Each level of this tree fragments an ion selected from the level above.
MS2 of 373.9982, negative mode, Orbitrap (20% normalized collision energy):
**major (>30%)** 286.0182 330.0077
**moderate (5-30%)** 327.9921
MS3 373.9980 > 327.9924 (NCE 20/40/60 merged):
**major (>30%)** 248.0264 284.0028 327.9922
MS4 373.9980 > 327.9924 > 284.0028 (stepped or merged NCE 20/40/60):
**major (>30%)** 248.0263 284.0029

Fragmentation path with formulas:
C18H10Cl2NO4- -(CH2O2)-> C17H8Cl2NO2- -(CO2)-> C16H8Cl2N-
Q: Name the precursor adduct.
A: [M-H]-
Q: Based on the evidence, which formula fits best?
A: C18H11Cl2NO4
Q: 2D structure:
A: O=C(O)C(=Cc1c(C(=O)O)[nH]c2cc(Cl)cc(Cl)c12)c1ccccc1
